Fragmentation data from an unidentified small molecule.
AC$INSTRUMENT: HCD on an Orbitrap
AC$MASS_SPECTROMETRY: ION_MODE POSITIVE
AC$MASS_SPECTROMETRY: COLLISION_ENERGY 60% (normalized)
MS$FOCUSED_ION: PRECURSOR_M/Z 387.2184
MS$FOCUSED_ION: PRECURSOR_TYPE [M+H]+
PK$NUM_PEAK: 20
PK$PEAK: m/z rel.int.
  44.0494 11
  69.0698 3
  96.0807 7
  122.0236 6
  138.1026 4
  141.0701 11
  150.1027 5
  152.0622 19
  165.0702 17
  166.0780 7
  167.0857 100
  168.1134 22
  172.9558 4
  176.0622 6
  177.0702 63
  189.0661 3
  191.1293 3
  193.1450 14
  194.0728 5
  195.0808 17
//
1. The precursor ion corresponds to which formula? C24H27N4O+
2. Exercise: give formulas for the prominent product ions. 195.0808 C14H11O+, 177.0702 C14H9+, 167.0857 C13H11+, 165.0702 C13H9+, 152.0622 C12H8+
3. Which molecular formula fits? C24H26N4O
4. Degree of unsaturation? 14
5. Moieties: amide; benzene ring
6. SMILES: O=C(C1CC1c1ccc2ccccc2c1)N1CCn2c(nnc2C2CCCC2)C1
